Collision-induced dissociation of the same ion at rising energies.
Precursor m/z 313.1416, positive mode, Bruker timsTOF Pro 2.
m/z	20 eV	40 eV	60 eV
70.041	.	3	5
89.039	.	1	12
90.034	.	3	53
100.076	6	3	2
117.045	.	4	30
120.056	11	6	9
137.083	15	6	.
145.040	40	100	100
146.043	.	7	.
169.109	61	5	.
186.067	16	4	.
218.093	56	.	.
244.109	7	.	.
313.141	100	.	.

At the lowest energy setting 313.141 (C15H17N6O2+) is the base peak; at the highest, 145.040 (C8H5N2O+) is.
{"adduct": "[M+H]+", "formula": "C15H16N6O2", "smiles": "COC1CC(c2ncn[nH]2)N(C(=O)c2n[nH]c3ccccc23)C1", "name": "3-[(2S,4R)-4-methoxy-2-(1H-1,2,4-triazol-5-yl)pyrrolidine-1-carbonyl]-1H-indazole"}
